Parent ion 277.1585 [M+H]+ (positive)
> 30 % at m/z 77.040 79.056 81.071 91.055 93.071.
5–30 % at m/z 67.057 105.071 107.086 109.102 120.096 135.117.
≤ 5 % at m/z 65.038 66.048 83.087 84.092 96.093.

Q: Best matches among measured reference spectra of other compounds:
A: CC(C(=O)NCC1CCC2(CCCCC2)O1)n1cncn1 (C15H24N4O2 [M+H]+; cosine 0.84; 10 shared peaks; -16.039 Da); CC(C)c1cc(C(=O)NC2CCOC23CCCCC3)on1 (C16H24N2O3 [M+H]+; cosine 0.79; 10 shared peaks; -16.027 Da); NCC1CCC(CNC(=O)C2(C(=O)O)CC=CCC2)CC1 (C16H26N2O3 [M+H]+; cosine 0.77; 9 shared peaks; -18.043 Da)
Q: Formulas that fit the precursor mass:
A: C20H20O (-0.7 ppm), C10H18F2N6O (+0.8 ppm), C12H24N2O3S (+1.7 ppm), C10H21FN6S (-7.3 ppm), C12H21FN2O4 (+9.7 ppm); 14 CHNOPSFCl formulas within 10 ppm
Q: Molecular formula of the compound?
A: C12H24N2O3S
Q: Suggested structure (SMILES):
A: CC(CC(=O)NCCS(N)(=O)=O)C1CCCCC1
Q: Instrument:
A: Bruker timsTOF Pro 2
Q: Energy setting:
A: 60 eV
Q: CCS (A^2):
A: 246.4
